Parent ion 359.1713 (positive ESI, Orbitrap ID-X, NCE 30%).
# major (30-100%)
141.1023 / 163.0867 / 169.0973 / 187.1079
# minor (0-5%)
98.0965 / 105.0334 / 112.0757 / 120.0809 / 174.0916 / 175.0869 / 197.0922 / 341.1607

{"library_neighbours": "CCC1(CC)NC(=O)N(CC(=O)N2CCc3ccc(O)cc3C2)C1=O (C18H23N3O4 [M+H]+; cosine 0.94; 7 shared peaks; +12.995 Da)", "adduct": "[M+H]+", "formula": "C18H22N4O4", "fragments": "169.0973 C8H13N2O2+; 163.0867 C9H11N2O+; 141.1023 C7H13N2O+; 105.0334 C7H5O+; 98.0965 C6H12N+", "diagnostic_ions": "105.0334 = benzoyl", "rdbe": "10", "groups": "amide, lactam, imide, urea, benzene ring", "smiles": "CCC1(CC)NC(=O)N(CC(=O)Nc2ccc3c(c2)C(=O)NCC3)C1=O"}
